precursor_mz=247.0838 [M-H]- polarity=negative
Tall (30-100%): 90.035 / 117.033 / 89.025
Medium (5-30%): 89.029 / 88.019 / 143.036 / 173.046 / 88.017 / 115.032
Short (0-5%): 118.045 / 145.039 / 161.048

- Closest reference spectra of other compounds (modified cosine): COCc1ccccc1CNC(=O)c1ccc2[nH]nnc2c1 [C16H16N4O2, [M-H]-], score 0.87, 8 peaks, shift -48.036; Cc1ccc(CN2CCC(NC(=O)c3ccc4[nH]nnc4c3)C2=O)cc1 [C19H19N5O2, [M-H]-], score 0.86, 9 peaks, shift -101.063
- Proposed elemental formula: C11H12N4O3
- Identify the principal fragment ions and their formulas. 173.046 C8H5N4O-, 161.048 C7H5N4O-, 143.036 C7H3N4-
- Annotation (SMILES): O=C(O)CCCNC(=O)c1ccc2[nH]nnc2c1
- Instrument: Bruker timsTOF Pro 2
- CE: 60 eV
- Collision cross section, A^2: 157.5
